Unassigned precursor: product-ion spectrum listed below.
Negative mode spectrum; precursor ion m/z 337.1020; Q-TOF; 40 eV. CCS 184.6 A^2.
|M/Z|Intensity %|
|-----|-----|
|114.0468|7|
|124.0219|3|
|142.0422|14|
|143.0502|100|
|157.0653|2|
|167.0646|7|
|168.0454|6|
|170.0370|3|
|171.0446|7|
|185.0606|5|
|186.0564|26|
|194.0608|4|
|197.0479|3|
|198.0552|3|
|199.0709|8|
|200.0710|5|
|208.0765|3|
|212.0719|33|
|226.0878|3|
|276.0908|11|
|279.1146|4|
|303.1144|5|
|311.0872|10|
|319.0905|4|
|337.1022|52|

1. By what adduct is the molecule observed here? [M-H]-
2. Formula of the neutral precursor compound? C19H18N2O2S
3. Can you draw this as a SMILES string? O=C(c1cc2ccccc2cc1O)N1CCC(c2nccs2)CC1
